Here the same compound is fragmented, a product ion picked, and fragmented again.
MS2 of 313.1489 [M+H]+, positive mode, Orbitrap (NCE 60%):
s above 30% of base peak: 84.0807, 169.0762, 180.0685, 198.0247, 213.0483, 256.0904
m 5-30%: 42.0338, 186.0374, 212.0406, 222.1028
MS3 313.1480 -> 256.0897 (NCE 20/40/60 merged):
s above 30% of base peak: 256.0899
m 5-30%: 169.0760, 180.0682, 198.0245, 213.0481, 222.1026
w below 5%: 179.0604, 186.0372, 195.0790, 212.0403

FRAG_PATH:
C17H21N4S+ -(C3H7N)-> C14H14N3S+
{"formula": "C17H20N4S", "smiles": "Cc1cc2c(s1)Nc1ccccc1N=C2N1CCN(C)CC1", "name": "olanzapine"}
